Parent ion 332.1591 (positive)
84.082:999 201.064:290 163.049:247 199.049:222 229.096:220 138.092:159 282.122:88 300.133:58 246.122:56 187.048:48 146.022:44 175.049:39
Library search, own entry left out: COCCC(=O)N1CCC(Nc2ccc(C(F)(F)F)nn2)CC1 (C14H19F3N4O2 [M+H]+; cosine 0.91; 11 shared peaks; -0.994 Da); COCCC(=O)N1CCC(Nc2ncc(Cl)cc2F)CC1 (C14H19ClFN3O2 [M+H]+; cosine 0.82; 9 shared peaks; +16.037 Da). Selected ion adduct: [M+H]+. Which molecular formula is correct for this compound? C15H20F3N3O2. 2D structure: COCCC(=O)N1CCC(Nc2ccc(C(F)(F)F)cn2)CC1. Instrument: Bruker timsTOF Pro 2. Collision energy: 40 eV. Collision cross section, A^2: 169.9.
